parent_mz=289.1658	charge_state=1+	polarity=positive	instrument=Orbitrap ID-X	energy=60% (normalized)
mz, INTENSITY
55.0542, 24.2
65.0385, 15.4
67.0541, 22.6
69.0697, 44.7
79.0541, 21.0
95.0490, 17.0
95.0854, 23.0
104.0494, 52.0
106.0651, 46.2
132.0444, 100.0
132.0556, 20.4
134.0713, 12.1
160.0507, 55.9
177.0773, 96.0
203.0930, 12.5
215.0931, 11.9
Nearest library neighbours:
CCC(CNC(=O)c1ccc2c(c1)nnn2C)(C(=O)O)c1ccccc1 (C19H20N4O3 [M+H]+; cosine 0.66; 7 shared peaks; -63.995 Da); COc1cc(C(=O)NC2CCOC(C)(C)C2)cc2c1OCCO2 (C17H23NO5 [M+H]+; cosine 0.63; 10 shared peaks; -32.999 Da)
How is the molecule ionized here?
[M+H]+
Formula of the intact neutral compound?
C15H20N4O2
Putative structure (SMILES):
Cn1nnc2cc(C(=O)NC3CCOC(C)(C)C3)ccc21
